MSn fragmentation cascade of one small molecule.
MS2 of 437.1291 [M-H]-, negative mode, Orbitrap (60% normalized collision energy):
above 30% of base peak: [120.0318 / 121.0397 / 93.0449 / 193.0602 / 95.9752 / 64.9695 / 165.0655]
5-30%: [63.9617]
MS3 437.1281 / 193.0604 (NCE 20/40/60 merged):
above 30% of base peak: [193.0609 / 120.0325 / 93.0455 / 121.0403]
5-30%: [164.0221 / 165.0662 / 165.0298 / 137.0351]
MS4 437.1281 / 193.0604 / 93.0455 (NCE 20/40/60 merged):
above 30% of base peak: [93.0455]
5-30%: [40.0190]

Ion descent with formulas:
C19H22FN4O5S-, minus C10H13FN2O2S gives C9H9N2O3-, minus C4H4O3 gives C5H5N2-
formula	C19H23FN4O5S
smiles	CCOC(=O)C1=CN(CC(=O)N2CCN(c3ccc(F)cc3)CC2)S(=O)(=O)N=C1C
